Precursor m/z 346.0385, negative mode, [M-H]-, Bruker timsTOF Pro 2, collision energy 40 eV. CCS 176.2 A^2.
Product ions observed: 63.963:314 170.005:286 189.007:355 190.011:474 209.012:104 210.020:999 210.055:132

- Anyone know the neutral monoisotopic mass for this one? 347.0461
- Proposed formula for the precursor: C14H14F2NO3S2-
- Formula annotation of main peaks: 63.963 O2S-
- Determine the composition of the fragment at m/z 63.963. O2S-
- What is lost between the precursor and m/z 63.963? C14H14F2NOS
- Provide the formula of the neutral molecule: C14H15F2NO3S2
- Degrees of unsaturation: 7
- Anyone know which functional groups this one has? alcohol; benzene ring; thiazole; aryl fluoride
- Compound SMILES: CC(CO)CS(=O)(=O)Cc1nc(-c2c(F)cccc2F)cs1
